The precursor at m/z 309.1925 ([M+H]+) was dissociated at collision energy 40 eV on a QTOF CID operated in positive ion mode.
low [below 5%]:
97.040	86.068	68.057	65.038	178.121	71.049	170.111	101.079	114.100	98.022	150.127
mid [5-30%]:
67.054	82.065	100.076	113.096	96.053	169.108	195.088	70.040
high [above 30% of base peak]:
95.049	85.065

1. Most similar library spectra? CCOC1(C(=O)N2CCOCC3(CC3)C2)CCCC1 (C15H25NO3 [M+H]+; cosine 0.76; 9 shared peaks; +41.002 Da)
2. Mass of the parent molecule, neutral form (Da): 308.1848
3. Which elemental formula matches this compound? C15H24N4O3
4. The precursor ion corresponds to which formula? C15H25N4O3+
5. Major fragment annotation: 195.088 C8H11N4O2+, 169.108 C7H13N4O+, 113.096 C7H13O+, 100.076 C5H10NO+, 95.049 C6H7O+, 85.065 C5H9O+, 82.065 C5H8N+, 67.054 C5H7+
6. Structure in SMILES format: CCOC1(C(=O)N2CCC(O)(Cn3ccnn3)C2)CCCC1
7. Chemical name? 1-(1-ethoxycyclopentanecarbonyl)-3-[(1H-1,2,3-triazol-1-yl)methyl]pyrrolidin-3-ol
